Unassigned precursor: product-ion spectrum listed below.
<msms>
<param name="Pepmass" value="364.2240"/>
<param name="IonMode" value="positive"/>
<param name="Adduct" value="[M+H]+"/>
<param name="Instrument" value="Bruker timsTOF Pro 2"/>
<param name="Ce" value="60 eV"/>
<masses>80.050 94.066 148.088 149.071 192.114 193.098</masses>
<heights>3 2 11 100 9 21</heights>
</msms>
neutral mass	363.2158
precursor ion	C19H30N3O4+
fragments	193.098 C10H13N2O2+, 149.071 C8H9N2O+, 148.088 C8H10N3+
formula	C19H29N3O4
rdbe	7
groups	amide, pyrazole
smiles	CC1Cc2c(C(=O)N(CC3CCOCC3)C3COC3)nn(C)c2C(C)O1
